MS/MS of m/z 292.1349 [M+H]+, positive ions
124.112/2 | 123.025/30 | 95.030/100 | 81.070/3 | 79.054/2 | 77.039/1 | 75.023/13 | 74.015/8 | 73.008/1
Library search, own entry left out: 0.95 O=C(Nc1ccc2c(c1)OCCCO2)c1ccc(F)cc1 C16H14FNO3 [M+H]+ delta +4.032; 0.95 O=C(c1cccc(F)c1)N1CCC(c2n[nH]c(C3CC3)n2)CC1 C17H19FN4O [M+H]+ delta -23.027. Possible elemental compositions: C9H18FN7OS (-0.5 ppm), C11H21F4NOS (-1.3 ppm), C7H20F2N5O3P (+1.5 ppm), C16H18FNO3 (+1.9 ppm); 22 CHNOPSFCl formulas within 10 ppm. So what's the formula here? C16H18FNO3. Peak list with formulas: 123.025 C7H4FO+; 95.030 C6H4F+; 75.023 C6H3+; 74.015 C6H2+. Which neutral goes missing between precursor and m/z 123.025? C9H15NO2. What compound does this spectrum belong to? 1-(3-fluorobenzoyl)-octahydro-1H-indole-2-carboxylic acid. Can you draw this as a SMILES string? O=C(O)C1CC2CCCCC2N1C(=O)c1cccc(F)c1. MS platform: Bruker timsTOF Pro 2. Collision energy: 60 eV. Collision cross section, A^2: 164.0.
